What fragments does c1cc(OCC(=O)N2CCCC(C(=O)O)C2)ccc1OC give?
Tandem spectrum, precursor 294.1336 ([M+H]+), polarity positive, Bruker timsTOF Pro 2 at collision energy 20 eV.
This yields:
(112.0764,26) / (128.0716,24) / (130.0871,52) / (137.0605,33) / (152.0717,74) / (248.1284,31) / (276.1234,48) / (294.1342,100)
CCS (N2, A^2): 169.1
